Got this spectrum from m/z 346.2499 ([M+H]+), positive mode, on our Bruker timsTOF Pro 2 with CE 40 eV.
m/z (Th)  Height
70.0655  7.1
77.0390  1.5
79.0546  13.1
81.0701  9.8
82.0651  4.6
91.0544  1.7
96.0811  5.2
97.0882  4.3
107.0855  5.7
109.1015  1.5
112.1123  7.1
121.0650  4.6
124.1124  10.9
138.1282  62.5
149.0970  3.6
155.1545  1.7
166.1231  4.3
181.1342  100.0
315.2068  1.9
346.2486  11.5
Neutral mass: 345.2416
Molecular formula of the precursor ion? C20H32N3O2+
Assigned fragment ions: 181.1342 C10H17N2O+; 138.1282 C9H16N+; 124.1124 C8H14N+; 81.0701 C6H9+; 79.0546 C6H7+
m/z 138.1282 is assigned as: C9H16N+
Formula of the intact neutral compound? C20H31N3O2
From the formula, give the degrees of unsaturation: 7
Q: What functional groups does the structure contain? methoxy; tertiary amine; urea; benzene ring; piperidine
In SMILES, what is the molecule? c1cc(CCCNC(=O)NC2CC3CCCC(C2)N3C)ccc1OC
